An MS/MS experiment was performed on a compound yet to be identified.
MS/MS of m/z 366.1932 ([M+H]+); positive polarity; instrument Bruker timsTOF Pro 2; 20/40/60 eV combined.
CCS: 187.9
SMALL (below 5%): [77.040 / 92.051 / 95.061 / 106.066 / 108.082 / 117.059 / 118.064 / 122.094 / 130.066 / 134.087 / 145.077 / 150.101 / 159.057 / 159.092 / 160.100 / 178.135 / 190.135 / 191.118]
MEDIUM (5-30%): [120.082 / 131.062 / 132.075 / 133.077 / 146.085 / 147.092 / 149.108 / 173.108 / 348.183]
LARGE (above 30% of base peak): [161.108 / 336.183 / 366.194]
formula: C20H23N5O2
smiles: Cn1cnc2c1CCN(C(=O)Cc1ccc3cn[nH]c3c1)C21CCOCC1
